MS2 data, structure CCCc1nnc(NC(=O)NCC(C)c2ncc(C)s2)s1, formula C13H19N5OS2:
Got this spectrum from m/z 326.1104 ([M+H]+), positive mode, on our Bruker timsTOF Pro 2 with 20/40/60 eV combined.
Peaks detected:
m/z (Th)  rel_int  annotation
126.038  11  C6H8NS+
127.045  12  C6H9NS+
128.053  34  C6H10NS+
140.053  56  C7H10NS+
144.060  35  C5H10N3S+
157.080  51  C7H13N2S+
170.039  35  C6H8N3OS+
183.059  100  C8H11N2OS+
CCS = 178.3
